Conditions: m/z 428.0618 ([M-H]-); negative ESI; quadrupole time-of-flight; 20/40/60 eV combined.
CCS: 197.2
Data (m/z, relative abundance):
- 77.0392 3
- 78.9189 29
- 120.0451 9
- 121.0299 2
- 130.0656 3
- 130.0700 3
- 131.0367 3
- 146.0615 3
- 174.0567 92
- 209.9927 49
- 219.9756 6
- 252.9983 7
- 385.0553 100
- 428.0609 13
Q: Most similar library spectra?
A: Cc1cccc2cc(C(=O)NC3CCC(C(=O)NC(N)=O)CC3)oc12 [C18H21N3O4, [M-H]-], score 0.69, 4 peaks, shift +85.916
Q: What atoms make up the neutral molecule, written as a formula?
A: C20H20BrN3O3
Q: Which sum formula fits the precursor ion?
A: C20H19BrN3O3-
Q: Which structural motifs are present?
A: amide, lactam, benzene ring, piperazine, aryl bromide
Q: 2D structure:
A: CC(NC(=O)c1ccccc1)C(=O)N1CCNC(=O)C1c1ccc(Br)cc1
